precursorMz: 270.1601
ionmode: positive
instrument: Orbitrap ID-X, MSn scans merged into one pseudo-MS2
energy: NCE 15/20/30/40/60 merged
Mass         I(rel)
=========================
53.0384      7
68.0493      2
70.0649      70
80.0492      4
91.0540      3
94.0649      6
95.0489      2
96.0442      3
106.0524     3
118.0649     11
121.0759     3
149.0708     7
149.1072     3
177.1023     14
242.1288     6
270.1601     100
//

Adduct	[M+H]+
Formula	C16H19N3O
Fragments	177.1023 C10H13N2O+; 149.0708 C8H9N2O+; 118.0649 C8H8N+; 70.0649 C4H8N+; 53.0384 C4H5+
Diagnostic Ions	70.0649 = pyrrolinium (proline/pyrrolidine immonium)
Smiles	C(C(=O)N1CCC(Nc2ccccc2)C1)C1(C#N)CC1
